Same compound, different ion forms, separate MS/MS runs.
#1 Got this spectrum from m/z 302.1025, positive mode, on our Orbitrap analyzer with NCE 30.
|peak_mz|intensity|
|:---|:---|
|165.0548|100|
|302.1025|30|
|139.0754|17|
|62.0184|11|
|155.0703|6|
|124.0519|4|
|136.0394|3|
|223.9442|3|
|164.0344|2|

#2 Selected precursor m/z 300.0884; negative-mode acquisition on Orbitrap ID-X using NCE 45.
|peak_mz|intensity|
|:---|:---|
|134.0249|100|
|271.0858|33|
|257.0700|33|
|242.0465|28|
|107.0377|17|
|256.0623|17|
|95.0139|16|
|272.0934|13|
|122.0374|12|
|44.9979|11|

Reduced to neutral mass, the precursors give 301.0952 from 302.1025 as [M+H]+, 301.0957 from 300.0884 as [M-H]-.
formula: C16H15NO5
fragments: from the [M-H]- precursor, 271.0858 C15H13NO4-; 257.0700 C14H11NO4-; 242.0465 C13H8NO4-; 134.0249 C7H4NO2-; 107.0377 C6H5NO-
smiles: COc1cc(OC)cc(C(=O)Nc2ccc3c(c2)OCO3)c1
name: N-(1,3-benzodioxol-5-yl)-3,5-dimethoxybenzamide
